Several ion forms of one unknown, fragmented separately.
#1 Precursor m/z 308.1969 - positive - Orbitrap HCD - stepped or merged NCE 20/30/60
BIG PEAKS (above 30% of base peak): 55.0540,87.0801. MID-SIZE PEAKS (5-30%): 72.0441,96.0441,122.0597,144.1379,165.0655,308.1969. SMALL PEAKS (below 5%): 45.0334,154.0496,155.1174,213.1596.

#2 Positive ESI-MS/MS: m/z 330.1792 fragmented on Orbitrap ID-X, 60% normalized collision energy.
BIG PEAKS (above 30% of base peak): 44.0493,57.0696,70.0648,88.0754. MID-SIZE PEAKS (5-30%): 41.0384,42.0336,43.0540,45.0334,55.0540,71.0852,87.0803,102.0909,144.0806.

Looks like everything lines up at 307.1896 from 308.1969 as [M+H]+, 307.1900 from 330.1792 as [M+Na]+ neutral.
Proposed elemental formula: C16H25N3O3
Assign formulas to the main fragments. from the [M+Na]+ precursor, 88.0754 C4H10NO+, 70.0648 C4H8N+, 57.0696 C4H9+, 55.0540 C4H7+, 44.0493 C2H6N+
Annotated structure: COCC(C)(C)C(=O)N1CCCC(c2noc(C3CC3)n2)C1
